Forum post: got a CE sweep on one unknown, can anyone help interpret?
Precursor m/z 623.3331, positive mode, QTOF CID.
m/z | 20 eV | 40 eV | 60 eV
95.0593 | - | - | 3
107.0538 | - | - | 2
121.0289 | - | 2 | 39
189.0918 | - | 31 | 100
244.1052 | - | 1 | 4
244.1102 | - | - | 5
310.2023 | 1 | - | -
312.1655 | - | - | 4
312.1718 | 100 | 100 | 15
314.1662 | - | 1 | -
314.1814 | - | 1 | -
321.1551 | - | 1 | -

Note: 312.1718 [C18H22N3O2+] is the top peak at low CE, replaced by 189.0918 [C12H13O2+] once the energy is high.
Q: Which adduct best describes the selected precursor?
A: [2M+H]+
Q: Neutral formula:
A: C18H21N3O2
Q: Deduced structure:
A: O=C(c1cccc(OC2CCCC2)c1)N1CCc2[nH]ncc2C1
Q: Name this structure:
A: 5-[3-(cyclopentyloxy)benzoyl]-1H,4H,5H,6H,7H-pyrazolo[4,3-c]pyridine
